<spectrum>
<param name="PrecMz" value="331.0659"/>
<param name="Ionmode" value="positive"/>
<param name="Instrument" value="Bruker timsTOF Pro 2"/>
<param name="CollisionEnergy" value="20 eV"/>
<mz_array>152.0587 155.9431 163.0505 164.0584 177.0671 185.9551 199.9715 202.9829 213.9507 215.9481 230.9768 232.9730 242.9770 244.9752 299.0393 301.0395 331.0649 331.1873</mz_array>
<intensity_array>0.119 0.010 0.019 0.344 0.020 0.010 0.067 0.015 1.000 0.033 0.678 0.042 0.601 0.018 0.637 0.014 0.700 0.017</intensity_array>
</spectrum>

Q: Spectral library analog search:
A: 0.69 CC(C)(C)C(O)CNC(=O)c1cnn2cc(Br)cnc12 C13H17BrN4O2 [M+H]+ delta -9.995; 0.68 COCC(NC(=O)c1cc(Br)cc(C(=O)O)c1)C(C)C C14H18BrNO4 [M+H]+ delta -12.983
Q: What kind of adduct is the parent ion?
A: [M+H]+
Q: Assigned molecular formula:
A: C13H19BrN2O3
Q: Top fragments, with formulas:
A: 299.0393 C12H16BrN2O2+, 242.9770 C8H8BrN2O2+, 230.9768 C7H8BrN2O2+, 213.9507 C7H5BrNO2+, 164.0584 C8H8N2O2+
Q: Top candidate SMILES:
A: COC(CNC(=O)c1cc(=O)n(C)cc1Br)C(C)C
